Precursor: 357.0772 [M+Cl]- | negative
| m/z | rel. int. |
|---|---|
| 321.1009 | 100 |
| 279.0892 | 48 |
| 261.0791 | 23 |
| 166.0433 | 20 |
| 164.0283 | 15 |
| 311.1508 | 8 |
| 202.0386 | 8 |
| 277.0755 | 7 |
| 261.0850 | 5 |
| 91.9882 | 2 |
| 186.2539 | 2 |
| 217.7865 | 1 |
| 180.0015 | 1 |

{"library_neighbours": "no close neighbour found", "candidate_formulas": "C14H21ClF2N2S (-1.3 ppm), C16H19ClN2O3 (-1.9 ppm), C13H20ClFN2O4 (-5.5 ppm), C7H20F2N6O2S2 (+6.4 ppm); 61 CHNOPSFCl formulas within 10 ppm", "formula": "C16H19ClN2O3", "groups": "amide, alcohol, benzene ring, pyrrolidine, aryl chloride", "smiles": "CC(=O)N1CC(O)CC1C(=O)NC1(c2cccc(Cl)c2)CC1", "instrument": "Bruker timsTOF Pro 2", "collision_energy": "20/40/60 eV combined", "ccs": "261.7"}
